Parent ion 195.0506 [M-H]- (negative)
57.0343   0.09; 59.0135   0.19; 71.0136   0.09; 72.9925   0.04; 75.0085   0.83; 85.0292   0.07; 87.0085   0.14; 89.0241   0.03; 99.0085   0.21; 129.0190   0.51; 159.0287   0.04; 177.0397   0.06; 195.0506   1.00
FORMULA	C6H12O7
DIAGNOSTIC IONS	59.0135 = acetate or sugar cross-ring ion
SMILES	C(=O)(O)C(O)C(O)C(O)C(O)CO
NAME	gluconic acid
REPORTED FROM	Escherichia coli, Arabidopsis thaliana, Vicia faba and 5 more
INSTRUMENT	Orbitrap ID-X
COLLISION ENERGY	stepped or merged NCE 20/30/60
